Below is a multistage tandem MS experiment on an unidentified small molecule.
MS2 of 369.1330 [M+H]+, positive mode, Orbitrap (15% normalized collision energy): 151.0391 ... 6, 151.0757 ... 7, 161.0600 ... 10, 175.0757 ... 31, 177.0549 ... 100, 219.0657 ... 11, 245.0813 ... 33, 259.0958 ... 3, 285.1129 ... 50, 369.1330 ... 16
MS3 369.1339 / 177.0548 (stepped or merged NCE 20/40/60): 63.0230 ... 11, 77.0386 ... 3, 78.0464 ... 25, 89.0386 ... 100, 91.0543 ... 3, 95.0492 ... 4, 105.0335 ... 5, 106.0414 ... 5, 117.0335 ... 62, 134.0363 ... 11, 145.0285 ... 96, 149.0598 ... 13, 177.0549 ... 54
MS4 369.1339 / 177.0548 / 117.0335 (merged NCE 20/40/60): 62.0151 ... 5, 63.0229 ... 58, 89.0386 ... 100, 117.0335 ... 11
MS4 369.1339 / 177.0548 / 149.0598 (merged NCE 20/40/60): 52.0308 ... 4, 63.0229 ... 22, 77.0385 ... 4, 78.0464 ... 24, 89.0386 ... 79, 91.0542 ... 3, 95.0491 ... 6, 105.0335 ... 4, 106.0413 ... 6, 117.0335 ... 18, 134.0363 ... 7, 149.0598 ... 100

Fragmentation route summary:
C21H21O6+, minus C11H12O3 gives C10H9O3+, minus C2H4O2 gives C8H5O+
C21H21O6+, minus C11H12O3 gives C10H9O3+, minus CO gives C9H9O2+
FORMULA	C21H20O6
SMILES	COc1cc(C=CC(=O)CC(=O)C=Cc2ccc(O)c(OC)c2)ccc1O
NAME	curcumin
MAIN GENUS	Curcuma
